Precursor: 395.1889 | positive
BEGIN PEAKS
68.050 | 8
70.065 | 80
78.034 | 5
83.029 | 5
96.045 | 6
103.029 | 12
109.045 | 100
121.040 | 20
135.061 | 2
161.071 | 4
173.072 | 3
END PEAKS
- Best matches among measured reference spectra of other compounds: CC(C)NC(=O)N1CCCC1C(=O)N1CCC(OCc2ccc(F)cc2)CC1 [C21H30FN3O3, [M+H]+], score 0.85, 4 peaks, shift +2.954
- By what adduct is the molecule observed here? [M+H]+
- Monoisotopic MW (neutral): 394.1805
- Candidate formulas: C18H31FO6S (-2.3 ppm), C22H23FN4O2 (+2.8 ppm), C19H27ClF4N2 (+4.4 ppm); 96 CHNOPSFCl formulas within 10 ppm
- Neutral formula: C22H23FN4O2
- What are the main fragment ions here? 121.040 C6H5N2O+, 109.045 C7H6F+, 70.065 C4H8N+
- Groups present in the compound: nitrile, urea, benzene ring, pyridine, pyrrolidine, aryl fluoride
- Inferred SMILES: N#Cc1ccc(OC2CCN(C(=O)NCC3(c4ccccc4F)CCC3)C2)nc1
- MS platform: Bruker timsTOF Pro 2
- CE: 60 eV
- CCS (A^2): 194.8
